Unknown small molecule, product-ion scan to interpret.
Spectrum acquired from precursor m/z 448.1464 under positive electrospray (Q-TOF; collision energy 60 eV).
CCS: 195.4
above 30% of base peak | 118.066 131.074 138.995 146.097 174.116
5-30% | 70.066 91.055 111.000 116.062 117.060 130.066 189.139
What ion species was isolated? [M+H]+. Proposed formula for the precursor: C22H27ClN3O3S+. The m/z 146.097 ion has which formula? C10H12N+. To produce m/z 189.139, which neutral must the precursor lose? C10H10ClNO3S. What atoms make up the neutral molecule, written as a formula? C22H26ClN3O3S. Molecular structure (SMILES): CN1CCN(c2ccccc2CNC(=O)C2(S(=O)(=O)c3ccc(Cl)cc3)CC2)CC1.
